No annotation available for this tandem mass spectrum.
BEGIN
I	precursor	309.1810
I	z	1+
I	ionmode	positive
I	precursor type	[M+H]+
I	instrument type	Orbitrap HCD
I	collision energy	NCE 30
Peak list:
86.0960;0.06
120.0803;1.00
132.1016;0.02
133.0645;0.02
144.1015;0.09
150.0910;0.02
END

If [M+H]+ is correct, the neutral compound is 309.1810 - 1.0073 = 308.1737 Da.
With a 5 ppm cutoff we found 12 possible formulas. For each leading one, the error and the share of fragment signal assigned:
C16H24N2O4 +0.4 ppm, 100%
C9H24N8O2S -1.8 ppm, 15%
C11H25ClN6O2 +3.2 ppm, 15%
C17H20N6 -4.0 ppm, 87%
C17H25FN2S +4.8 ppm, 87%
C16H24N2O4 explains m/z 144.1015 as C7H14NO2+, a fragment for which C17H20N6 has no subformula.
Going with C16H24N2O4 here - most fragments fit it, +0.4 ppm off, RDBE 6.
Sub-formulas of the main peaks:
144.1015 C7H14NO2+, loss of C9H11NO2
120.0803 C8H10N+, loss of C8H15NO4
86.0960 C5H12N+, loss of C11H13NO4; leucine/isoleucine immonium
Fragment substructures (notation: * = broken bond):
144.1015 *C(CC(C)C)NC(=O)C(*)O
120.0803 *C(N)Cc1ccccc1
86.0960 *NC(*)CC(C)C
Compound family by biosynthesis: Amino acids and Peptides; Small peptides; Dipeptides
Organism(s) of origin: Streptomyces olivoreticuli, Streptomyces abikoensis
The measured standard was Bestatin (C16H24N2O4), SMILES CC(C)CC(NC(=O)C(O)C(N)Cc1ccccc1)C(=O)O.
